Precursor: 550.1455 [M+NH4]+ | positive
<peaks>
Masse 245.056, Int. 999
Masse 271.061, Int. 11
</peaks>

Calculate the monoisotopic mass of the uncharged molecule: 532.1118
Formula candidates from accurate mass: C27H20N2O10 (-0.2 ppm), C21H21N6O9P (+1.7 ppm), C24H27ClF2O7S (-3.3 ppm), C20H25FN4O8S2 (+3.6 ppm), C21H22ClN8O5P (-4.2 ppm); 333 CHNOPSFCl formulas within 5 ppm
Which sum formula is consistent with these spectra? C27H20N2O10
Likely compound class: Diphenylethers
Detected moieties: ester, lactam, imide, aldehyde, phenol, methoxy, benzene ring
What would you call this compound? Dethiosecoemestrin
SMILES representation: COc1ccc(C(=O)OC2C=COC=C3C=C4C(=O)N(C)C(=O)C(=O)N4C32)cc1Oc1cc(C=O)ccc1O
Instrument: Orbitrap ID-X
Which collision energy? NCE 15%
